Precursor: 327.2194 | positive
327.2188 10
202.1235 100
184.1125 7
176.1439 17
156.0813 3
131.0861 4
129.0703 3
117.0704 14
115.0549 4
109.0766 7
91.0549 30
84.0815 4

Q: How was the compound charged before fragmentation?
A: [M+H]+
Q: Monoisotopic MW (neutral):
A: 326.2107
Q: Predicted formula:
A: C19H26N4O
Q: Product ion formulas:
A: 202.1235 C13H16NO+, 176.1439 C12H18N+, 91.0549 C7H7+
Q: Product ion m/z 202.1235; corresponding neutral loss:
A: C6H11N3
Q: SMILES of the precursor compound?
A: Cn1cc(CCNC(=O)N2CCCCC2Cc2ccccc2)cn1
Q: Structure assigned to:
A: 2-benzyl-N-[2-(1-methyl-1H-pyrazol-4-yl)ethyl]piperidine-1-carboxamide
Q: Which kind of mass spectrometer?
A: Bruker timsTOF Pro 2
Q: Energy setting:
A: 20/40/60 eV combined
